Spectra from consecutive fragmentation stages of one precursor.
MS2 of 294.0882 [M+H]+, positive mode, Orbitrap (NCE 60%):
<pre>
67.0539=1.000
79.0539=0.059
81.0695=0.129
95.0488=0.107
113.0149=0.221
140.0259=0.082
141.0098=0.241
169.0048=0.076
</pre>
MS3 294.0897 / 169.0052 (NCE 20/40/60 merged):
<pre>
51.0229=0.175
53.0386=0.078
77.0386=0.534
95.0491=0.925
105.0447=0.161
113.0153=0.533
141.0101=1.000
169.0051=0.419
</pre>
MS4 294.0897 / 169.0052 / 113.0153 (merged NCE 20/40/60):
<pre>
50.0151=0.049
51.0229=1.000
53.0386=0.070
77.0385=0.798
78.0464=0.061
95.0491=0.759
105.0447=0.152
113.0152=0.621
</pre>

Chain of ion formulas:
C15H17ClNO3+, minus C7H11NO gives C8H6ClO2+, minus C2O2 gives C6H6Cl+
Which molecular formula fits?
C15H16ClNO3
Report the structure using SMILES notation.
O=C(CC1C=CCC1)NC(C(=O)O)c1ccc(Cl)cc1
